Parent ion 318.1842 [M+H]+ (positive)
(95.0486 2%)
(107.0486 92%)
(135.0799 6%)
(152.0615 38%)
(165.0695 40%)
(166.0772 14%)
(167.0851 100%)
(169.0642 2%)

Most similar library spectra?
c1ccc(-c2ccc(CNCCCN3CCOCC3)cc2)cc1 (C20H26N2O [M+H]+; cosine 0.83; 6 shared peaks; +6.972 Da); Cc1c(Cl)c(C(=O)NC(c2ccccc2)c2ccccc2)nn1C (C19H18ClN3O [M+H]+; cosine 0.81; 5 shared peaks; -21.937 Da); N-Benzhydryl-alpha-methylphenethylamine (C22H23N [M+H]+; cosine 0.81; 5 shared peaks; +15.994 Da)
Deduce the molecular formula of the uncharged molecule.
C22H23NO
Structurally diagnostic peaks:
107.0486 = hydroxybenzyl
Structure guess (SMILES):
CCOc1ccc(CNC(c2ccccc2)c2ccccc2)cc1
What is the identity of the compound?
N-benzhydryl-N-(4-ethoxybenzyl)amine
Instrument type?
Orbitrap ID-X
Collision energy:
NCE 60
